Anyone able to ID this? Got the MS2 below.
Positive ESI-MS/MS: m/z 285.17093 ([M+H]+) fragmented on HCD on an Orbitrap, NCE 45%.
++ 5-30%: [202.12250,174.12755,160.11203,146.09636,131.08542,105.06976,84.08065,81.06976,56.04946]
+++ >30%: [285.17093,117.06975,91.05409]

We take [M+H]+, so the intact neutral weighs 285.17093 - 1.0073 = 284.1637 Da.
For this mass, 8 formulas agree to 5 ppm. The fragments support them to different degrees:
C16H20N4O -0.2 ppm, 100%
C16H28S2 +1.4 ppm, 50%
C13H21FN4O2 -4.2 ppm, 91%
C15H24O5 +4.5 ppm, 50%
Looks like C16H20N4O is the answer: fragments fit, -0.2 ppm, RDBE 9.
Fragment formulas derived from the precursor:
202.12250 C13H16NO+, loss of C3H5N3
174.12755 C12H16N+, loss of C4H5N3O
160.11203 C11H14N+, loss of C5H7N3O
131.08542 C10H11+, loss of C6H10N4O
117.06975 C9H9+, loss of C7H12N4O
105.06976 C8H9+, loss of C8H12N4O
91.05409 C7H7+, loss of C9H14N4O
84.08065 C5H10N+, loss of C11H11N3O; tetrahydropyridinium (piperidine type)
81.06976 C6H9+, loss of C10H12N4O
These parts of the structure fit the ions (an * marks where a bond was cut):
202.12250 *C(=O)N1CCCC(C)(c2ccccc2)C1
174.12755 *N1CCCC(C)(c2ccccc2)C1
160.11203 *N1CCCC(*)(c2ccccc2)C1
105.06976 *C(*)(C)c1ccccc1
Taken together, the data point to Cn1nncc1C(=O)N1CCCC(C)(c2ccccc2)C1 (C16H20N4O).
